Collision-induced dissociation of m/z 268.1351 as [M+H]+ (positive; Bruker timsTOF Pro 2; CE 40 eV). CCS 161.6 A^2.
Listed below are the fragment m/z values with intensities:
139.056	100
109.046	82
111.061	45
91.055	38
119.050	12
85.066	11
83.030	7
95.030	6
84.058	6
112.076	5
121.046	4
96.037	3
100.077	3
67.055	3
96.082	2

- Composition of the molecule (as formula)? C14H18FNO3
- Please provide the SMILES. Cc1ccc(F)c(OCC(=O)NCC2CCCO2)c1
